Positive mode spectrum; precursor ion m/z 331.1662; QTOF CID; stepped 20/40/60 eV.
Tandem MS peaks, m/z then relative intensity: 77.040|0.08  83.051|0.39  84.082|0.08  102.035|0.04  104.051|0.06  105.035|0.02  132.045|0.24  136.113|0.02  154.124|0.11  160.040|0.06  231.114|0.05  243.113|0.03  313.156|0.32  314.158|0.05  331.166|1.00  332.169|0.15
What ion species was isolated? [M+H]+
What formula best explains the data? C18H22N2O4
Which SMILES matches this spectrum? CC1(C)CN(C(=O)Cc2noc3ccccc23)CC2(CCOC2)O1
Can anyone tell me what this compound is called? 2-(1,2-benzoxazol-3-yl)-1-{7,7-dimethyl-2,6-dioxa-9-azaspiro[4.5]decan-9-yl}ethan-1-one
